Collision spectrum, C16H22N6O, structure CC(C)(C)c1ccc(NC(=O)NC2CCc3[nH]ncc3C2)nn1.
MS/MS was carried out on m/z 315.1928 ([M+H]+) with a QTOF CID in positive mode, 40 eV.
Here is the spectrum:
{"peaks": [[121.0766,0.07,"C7H9N2+"],[122.0723,0.03,"C6H8N3+"],[136.0873,0.03,"C7H10N3+"],[137.0953,0.28],[152.1188,1.00,"C8H14N3+"],[164.0824,0.06,"C8H10N3O+"],[178.0980,0.10,"C9H12N3O+"]]}
